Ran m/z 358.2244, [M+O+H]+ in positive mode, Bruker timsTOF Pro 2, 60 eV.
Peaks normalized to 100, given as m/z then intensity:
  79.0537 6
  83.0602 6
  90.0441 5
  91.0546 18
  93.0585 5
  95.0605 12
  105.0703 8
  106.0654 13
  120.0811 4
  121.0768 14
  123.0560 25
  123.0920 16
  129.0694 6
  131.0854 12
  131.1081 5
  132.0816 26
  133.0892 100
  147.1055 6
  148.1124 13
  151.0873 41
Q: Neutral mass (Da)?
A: 341.2216
Q: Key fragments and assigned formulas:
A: 151.0873 C8H11N2O+, 133.0892 C9H11N+, 132.0816 C9H10N+, 123.0920 C7H11N2+, 91.0546 C7H7+
Q: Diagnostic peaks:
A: 91.0546 = benzyl/tropylium
Q: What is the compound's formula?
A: C19H27N5O
Q: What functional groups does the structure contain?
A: aniline nitrogen; urea; benzene ring; pyrazole
Q: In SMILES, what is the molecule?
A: CC(C)Nc1cccc(CNC(=O)N2CCCc3c(cnn3C)C2)c1
